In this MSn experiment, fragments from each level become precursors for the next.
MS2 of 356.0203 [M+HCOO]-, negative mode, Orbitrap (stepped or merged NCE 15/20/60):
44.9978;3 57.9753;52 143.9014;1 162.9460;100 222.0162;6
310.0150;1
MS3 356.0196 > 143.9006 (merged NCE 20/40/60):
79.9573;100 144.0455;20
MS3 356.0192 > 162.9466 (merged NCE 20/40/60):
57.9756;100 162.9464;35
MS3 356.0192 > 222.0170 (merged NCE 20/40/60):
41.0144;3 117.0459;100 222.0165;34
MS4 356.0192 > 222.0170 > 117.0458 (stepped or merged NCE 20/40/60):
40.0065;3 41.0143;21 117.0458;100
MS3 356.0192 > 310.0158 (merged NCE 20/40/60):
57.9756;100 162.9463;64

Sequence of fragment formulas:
C13H14N3O3S3- -(C10H11NO3)-> C3H3N2S3-
C13H14N3O3S3- -(CH2O2)-> C12H12N3OS3-
Question: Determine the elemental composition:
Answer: C12H13N3OS3
Question: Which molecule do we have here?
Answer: 3-{[3-(methylsulfanyl)-1,2,4-thiadiazol-5-yl]sulfanyl}-N-phenylpropanamide
Question: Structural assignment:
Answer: c1ccccc1NC(=O)CCSc1nc(SC)ns1
